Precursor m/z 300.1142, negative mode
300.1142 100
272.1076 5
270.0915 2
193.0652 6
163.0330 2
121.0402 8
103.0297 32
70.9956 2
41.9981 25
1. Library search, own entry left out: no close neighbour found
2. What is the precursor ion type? [M-H]-
3. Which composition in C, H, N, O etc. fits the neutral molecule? C19H15N3O
4. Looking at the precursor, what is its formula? C19H14N3O-
5. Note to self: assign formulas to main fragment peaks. 121.0402 C6H5N2O-; 103.0297 C6H3N2-; 41.9981 CNO-
6. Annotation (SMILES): O=C(NN=Cc1ccc2c3c(cccc13)CC2)c1cccnc1
7. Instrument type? Orbitrap ID-X
8. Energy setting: NCE 20/45/60 merged
